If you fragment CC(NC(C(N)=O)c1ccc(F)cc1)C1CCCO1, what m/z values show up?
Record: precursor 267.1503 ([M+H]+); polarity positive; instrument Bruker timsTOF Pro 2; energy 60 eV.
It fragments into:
mz 97.045 abund 100.0
mz 124.056 abund 69.1
mz 77.039 abund 25.1
mz 109.045 abund 22.0
mz 95.030 abund 8.3
mz 83.030 abund 4.1
